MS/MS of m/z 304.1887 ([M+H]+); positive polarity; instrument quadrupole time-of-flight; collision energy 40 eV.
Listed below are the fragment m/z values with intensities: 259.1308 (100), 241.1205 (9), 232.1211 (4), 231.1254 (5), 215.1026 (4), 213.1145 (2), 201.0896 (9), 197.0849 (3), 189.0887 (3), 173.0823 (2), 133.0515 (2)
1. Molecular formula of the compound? C14H21N7O
2. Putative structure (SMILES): CN(C)CC1CC(O)CN1c1cc(Nc2cn[nH]c2)ncn1
